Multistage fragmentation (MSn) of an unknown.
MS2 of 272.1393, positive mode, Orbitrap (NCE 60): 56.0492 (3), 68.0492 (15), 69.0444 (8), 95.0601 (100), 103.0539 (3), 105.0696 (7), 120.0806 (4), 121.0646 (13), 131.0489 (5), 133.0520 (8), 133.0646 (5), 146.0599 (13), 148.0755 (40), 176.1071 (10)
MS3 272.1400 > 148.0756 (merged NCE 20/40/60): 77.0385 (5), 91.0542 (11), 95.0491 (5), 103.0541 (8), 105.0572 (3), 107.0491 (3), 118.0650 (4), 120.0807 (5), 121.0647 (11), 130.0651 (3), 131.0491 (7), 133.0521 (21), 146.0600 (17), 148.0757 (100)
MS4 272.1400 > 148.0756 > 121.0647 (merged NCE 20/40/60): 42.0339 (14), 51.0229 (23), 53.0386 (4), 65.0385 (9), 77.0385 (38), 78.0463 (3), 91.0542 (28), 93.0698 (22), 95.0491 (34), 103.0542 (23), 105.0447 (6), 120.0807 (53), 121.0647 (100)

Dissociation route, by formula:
C15H18N3O2+ -(C6H8N2O)-> C9H10NO+ -(CHN)-> C8H9O+
{"adduct": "[M+H]+", "formula": "C15H17N3O2", "smiles": "CC(C(=O)N1CCc2ccc(O)cc2C1)n1cccn1"}
